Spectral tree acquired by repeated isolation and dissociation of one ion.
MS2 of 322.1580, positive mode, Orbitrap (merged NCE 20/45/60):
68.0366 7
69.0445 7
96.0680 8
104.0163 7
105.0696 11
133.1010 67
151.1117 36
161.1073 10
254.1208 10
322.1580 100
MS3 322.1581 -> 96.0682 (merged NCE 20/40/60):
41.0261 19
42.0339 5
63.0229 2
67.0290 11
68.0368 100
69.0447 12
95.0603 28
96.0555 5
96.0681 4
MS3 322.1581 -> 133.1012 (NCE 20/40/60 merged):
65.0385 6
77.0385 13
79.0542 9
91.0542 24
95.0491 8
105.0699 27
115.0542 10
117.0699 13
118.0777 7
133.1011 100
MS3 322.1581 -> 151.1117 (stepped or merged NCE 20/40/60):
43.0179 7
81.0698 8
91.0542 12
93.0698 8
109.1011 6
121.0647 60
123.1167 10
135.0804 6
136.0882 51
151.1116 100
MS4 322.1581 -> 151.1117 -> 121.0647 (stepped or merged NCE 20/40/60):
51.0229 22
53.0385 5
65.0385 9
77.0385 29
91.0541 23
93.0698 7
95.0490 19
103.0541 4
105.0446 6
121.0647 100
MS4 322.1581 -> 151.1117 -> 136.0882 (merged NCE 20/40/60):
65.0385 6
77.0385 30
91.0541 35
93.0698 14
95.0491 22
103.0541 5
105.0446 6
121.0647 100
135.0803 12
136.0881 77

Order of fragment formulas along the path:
C16H24N3O2S+ -(C11H16NO2S)-> C5H8N2+
C16H24N3O2S+ -(C6H11N3O2S)-> C10H13+
Adduct: [M+H]+
Formula: C16H23N3O2S
Smiles: Cc1cc(C)c(C)c(S(=O)(=O)NCCCn2ccnc2)c1C
